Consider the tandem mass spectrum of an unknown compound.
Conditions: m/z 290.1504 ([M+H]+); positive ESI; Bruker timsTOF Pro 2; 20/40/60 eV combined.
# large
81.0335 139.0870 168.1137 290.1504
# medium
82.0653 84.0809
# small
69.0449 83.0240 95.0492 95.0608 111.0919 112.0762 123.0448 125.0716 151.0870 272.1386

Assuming [M+H]+, what neutral mass results? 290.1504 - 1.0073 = 289.1431 Da.
10 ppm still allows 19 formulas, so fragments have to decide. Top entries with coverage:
C8H19N9OS -0.7 ppm, 100%
C15H19N3O3 +1.7 ppm, 100%
C12H20FN3O4 -2.3 ppm, 100%
C10H20ClN7O +4.6 ppm, 100%
C9H20N7O2P +5.2 ppm, 100%
Equal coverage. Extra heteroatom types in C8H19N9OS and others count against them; C15H19N3O3 stands (+1.7 ppm, RDBE 8).
What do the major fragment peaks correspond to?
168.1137 C8H14N3O+, loss of C7H6O2
151.0870 C8H11N2O+, loss of C7H9NO2
139.0870 C7H11N2O+, loss of C8H9NO2
112.0762 C6H10NO+, loss of C9H10N2O2
95.0608 C5H7N2+, loss of C10H13NO3
84.0809 C5H10N+, loss of C10H10N2O3; tetrahydropyridinium (piperidine type)
82.0653 C5H8N+, loss of C10H12N2O3
81.0335 C5H5O+, loss of C10H15N3O2
Substructure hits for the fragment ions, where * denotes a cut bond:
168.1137 *N1CCCC(c2nc(C)no2)C1
151.0870 *CCCC(C*)c1nc(C)no1
112.0762 *C(=O)N1CCCC(*)C1
84.0809 *C1CCCN(*)C1
Pretty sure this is 3-(furan-2-yl)-1-[3-(3-methyl-1,2,4-oxadiazol-5-yl)piperidin-1-yl]propan-1-one, C15H19N3O3, SMILES Cc1noc(C2CCCN(C(=O)CCc3ccco3)C2)n1.
